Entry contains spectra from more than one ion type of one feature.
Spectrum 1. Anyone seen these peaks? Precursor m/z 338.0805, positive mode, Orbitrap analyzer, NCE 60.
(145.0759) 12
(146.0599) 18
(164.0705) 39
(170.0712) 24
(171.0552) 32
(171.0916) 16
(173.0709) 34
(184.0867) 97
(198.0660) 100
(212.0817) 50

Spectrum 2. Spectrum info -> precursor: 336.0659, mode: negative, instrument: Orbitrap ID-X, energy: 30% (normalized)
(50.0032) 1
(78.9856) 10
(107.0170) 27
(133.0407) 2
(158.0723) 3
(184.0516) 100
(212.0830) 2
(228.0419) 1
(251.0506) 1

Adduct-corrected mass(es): 337.0732 from 338.0805 as [M+H]+; 337.0732 from 336.0659 as [M-H]-.
1. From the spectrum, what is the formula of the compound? C14H15N3O5S
2. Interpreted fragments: from the [M-H]- precursor, 184.0516 C10H6N3O-, 158.0723 C9H8N3-, 107.0170 C3H7O2S-, 78.9856 CH3O2S-
3. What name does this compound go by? 1-[3-(2-methanesulfonylpropanamido)phenyl]-1H-pyrazole-3-carboxylic acid
4. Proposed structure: CC(C(=O)Nc1cccc(-n2ccc(C(=O)O)n2)c1)S(C)(=O)=O
